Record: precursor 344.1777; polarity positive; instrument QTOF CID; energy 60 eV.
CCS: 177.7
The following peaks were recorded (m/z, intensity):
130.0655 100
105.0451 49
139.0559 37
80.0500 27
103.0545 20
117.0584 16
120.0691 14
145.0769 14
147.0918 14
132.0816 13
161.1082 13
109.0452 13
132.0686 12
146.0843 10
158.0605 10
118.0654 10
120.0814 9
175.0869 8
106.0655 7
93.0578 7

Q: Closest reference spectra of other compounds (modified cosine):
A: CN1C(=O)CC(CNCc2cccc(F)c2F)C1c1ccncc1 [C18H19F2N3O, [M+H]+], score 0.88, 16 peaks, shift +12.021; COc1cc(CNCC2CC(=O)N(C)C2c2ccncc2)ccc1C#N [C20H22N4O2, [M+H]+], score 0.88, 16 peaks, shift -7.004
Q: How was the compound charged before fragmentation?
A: [M+H]+
Q: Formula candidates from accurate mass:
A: C19H22FN3O2 (+2.4 ppm), C12H27F2N5S2 (+8.2 ppm), C17H30NO2PS (-8.9 ppm), C9H26FN9S2 (-9.4 ppm); 44 CHNOPSFCl formulas within 10 ppm
Q: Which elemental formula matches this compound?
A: C19H22FN3O2
Q: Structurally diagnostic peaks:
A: 109.0452 = fluorobenzyl
Q: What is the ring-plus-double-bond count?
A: 10
Q: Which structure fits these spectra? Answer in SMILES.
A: COc1cccc(CNCC2CC(=O)N(C)C2c2ccncc2)c1F
